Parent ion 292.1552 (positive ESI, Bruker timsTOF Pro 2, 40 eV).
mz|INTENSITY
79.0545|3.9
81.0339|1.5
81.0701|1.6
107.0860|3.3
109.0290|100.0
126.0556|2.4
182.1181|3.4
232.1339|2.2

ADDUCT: [M+H]+
NEUTRAL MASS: 291.1471
PRECURSOR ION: C16H22NO4+
FRAGMENTS: 182.1181 C10H16NO2+, 109.0290 C6H5O2+, 107.0860 C8H11+, 79.0545 C6H7+
FORMULA: C16H21NO4
RDBE: 7
GROUPS: ester; amide; methoxy; pyrrolidine; furan
SMILES: COC(=O)C1CC2CCCCC2N1C(=O)c1occc1C
